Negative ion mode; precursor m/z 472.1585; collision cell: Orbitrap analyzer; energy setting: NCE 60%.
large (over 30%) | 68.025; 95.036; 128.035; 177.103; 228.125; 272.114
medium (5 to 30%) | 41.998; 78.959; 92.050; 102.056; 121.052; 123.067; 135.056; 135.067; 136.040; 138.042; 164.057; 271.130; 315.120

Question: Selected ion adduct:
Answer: [M-H]-
Question: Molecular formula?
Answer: C20H23N7O7
Question: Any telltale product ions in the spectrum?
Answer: 41.998 = cyanate
Question: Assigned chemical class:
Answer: Pterins and derivatives
Question: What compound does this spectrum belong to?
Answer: Calcium levofolinate
Question: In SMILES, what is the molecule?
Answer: Nc1nc(=O)c2c([nH]1)NCC(CNc1ccc(C(=O)NC(CCC(=O)O)C(=O)O)cc1)N2C=O
